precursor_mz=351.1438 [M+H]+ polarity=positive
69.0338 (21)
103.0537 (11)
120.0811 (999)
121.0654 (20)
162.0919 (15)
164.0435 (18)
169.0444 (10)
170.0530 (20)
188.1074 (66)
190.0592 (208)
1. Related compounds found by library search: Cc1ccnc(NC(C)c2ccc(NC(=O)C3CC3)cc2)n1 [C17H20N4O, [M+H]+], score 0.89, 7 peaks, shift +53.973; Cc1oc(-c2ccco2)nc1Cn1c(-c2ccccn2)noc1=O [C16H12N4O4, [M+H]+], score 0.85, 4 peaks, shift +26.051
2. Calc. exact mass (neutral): 350.1354
3. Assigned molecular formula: C17H17F3N4O
4. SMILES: CC(Nc1nccc(C(F)(F)F)n1)c1ccc(NC(=O)C2CC2)cc1
5. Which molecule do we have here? N-[4-(1-{[4-(trifluoromethyl)pyrimidin-2-yl]amino}ethyl)phenyl]cyclopropanecarboxamide
6. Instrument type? Bruker timsTOF Pro 2
7. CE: 40 eV
8. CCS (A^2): 181.5
